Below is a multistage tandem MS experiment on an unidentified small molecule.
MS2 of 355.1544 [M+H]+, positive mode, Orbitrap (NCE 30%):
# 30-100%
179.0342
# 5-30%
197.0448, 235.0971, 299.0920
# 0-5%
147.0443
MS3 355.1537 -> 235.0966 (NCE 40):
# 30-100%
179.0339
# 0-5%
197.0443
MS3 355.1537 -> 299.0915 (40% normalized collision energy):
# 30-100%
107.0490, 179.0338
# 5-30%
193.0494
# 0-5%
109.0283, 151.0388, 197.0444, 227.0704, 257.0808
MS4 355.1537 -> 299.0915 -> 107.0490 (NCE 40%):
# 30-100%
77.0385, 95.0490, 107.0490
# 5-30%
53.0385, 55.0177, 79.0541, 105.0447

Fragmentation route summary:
C21H23O5+ -(C8H8O)-> C13H15O4+
C21H23O5+ -(C4H8)-> C17H15O5+ -(C10H8O4)-> C7H7O+
Formula	C21H22O5
Class	Flavans
Smiles	c1(O)cc(OC)c2c(c1CC=C(C)C)OC(c1ccc(O)cc1)CC2=O
Name	Isoxanthohumol(Sophora)
